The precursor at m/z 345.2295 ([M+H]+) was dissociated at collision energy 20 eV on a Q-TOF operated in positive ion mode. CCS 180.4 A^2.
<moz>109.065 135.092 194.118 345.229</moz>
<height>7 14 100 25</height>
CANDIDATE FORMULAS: C11H30ClFN8O (+2.1 ppm), C19H28N4O2 (+2.9 ppm), C13H30F2N4O4 (-3.7 ppm), C14H29ClN8 (+5.4 ppm), C14H28F4N4O (+6.7 ppm); 22 CHNOPSFCl formulas within 10 ppm
FORMULA: C19H28N4O2
FRAGMENTS: 194.118 C11H16NO2+; 135.092 C8H11N2+; 109.065 C7H9O+
RDBE: 8
SMILES: O=C(NCc1cc(C2CC2)nn1C)C1CCCCC1N1CCCC1=O
